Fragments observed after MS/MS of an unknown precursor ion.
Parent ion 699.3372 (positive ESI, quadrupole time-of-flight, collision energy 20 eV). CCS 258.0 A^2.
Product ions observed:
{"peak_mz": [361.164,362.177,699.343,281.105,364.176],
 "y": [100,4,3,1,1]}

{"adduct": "[2M+Na]+", "neutral_mass": "338.1743", "precursor_ion": "C38H44N8NaO4+", "fragments": "361.164 C19H22N4NaO2+", "formula": "C19H22N4O2", "rdbe": "11", "groups": "amide, urea, benzene ring, pyridine, piperidine", "smiles": "Cc1cc(C(=O)N2CCCC(N3CCNC3=O)C2)c2ccccc2n1"}
